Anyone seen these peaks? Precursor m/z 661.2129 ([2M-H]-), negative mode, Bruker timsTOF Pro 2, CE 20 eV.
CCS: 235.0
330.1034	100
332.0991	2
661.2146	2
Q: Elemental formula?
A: C15H17N5O2S
